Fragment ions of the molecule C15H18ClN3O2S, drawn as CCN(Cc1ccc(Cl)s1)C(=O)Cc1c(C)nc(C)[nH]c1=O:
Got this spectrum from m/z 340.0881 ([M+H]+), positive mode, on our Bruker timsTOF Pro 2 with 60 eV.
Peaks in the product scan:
STRONG (>30%) | 96.0446 [C5H6NO+],130.9719 [C5H4ClS+]
MEDIUM (5-30%) | 78.9402,86.9994,94.9948 [C5H3S+],96.0027 [C5H4S+],137.0710 [C7H9N2O+]
WEAK (<5%) | 68.9794
Collision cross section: 175.9
